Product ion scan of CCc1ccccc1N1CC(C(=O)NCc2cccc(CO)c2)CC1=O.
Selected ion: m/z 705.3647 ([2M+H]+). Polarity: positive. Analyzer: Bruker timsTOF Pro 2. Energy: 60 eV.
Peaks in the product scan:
    [105.070,18]
    [121.065,5]
    [132.081,34]
    [134.097,17]
    [188.106,12]
    [204.103,4]
    [207.104,4]
    [208.114,6]
    [236.144,100]
    [335.176,72]
CCS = 259.4
